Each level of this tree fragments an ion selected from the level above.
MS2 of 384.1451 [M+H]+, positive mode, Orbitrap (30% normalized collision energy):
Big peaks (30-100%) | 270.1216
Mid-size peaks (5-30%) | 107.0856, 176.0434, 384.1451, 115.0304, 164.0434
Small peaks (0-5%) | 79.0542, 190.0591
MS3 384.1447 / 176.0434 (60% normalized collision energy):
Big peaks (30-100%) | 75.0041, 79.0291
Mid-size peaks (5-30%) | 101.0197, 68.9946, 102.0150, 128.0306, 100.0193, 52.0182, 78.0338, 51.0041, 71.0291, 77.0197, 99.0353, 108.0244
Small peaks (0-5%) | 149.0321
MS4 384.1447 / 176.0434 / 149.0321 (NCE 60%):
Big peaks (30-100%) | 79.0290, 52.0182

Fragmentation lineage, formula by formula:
C17H18F4N5O+, minus C11H13FN2O gives C6H5F3N3+, minus CHN gives C5H4F3N2+
1. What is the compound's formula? C17H17F4N5O
2. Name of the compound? 3-(3a-{[(5-fluoropyrimidin-2-yl)oxy]methyl}-octahydrocyclopenta[c]pyrrol-2-yl)-6-(trifluoromethyl)pyridazine
3. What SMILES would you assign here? Fc1cnc(OCC23CCCC2CN(c2ccc(C(F)(F)F)nn2)C3)nc1
